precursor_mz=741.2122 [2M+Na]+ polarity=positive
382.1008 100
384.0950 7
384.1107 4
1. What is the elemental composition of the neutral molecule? C18H18FN3O2S
2. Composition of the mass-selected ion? C36H36F2N6NaO4S2+
3. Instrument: Bruker timsTOF Pro 2
4. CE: 20 eV
5. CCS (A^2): 254.9
